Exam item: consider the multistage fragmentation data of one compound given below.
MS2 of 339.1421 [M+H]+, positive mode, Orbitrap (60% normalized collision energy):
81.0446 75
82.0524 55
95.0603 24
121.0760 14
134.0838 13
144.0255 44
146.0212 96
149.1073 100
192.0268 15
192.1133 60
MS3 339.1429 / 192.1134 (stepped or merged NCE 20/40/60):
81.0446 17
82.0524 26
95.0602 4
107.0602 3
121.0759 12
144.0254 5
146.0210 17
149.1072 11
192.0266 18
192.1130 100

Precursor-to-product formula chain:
C16H18F3N4O+, minus C6H4F3N gives C10H14N3O+
{"formula": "C16H17F3N4O", "smiles": "O=C(c1ncccc1C(F)(F)F)N1CCC(Cc2ncc[nH]2)CC1"}
